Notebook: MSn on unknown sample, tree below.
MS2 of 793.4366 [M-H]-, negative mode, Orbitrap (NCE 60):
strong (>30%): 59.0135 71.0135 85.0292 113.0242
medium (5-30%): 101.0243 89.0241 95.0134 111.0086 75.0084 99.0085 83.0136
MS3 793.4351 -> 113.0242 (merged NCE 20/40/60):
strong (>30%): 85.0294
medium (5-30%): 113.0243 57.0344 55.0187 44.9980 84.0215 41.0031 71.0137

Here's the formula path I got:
C42H65O14- -(C37H60O11)-> C5H5O3-
{"formula": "C42H66O14", "smiles": "CC1(C)CCC2(C(=O)O)CCC3(C)C(=CCC4C5(C)CCC(OC6OC(C(=O)O)C(O)C(OC7OC(CO)C(O)C(O)C7O)C6O)C(C)(C)C5CCC43C)C2C1", "name": "Calenduloside G", "main_family": "Araliaceae"}
